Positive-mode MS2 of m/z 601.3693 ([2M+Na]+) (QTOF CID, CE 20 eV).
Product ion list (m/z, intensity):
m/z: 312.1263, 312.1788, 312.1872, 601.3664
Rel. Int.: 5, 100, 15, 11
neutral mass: 289.1903
formula: C15H23N5O
